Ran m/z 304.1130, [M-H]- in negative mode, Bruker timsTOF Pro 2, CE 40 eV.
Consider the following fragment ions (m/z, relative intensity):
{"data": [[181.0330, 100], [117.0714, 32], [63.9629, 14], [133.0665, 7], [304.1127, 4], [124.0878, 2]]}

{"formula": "C15H19N3O2S", "smiles": "O=S(=O)(Nc1cc(CCC)[nH]n1)c1ccc2c(c1)CCC2"}
